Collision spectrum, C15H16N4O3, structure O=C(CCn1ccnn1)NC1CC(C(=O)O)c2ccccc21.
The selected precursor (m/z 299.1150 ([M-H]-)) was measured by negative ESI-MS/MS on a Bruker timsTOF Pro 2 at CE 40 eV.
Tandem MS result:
139.0621: 0.338 <C5H7N4O->
115.0548: 0.249 <C9H7->
111.0559: 0.120
68.0249: 1.000 <C2H2N3->
